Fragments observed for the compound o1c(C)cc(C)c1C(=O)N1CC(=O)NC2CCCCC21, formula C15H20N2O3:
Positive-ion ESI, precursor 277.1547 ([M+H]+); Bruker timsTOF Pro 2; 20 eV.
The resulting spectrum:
strong at m/z 123.0448 [C7H7O2+], 277.1554 [C15H21N2O3+].
medium at m/z 109.0655 [C7H9O+], 153.1028 [C8H13N2O+], 181.0979 [C9H13N2O2+], 249.1607 [C14H21N2O2+].
weak at m/z 98.0971 [C6H12N+], 101.0356 [C3H5N2O2+], 110.0966 [C7H12N+], 220.1342 [C13H18NO2+], 231.1500 [C14H19N2O+].
CCS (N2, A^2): 165.1
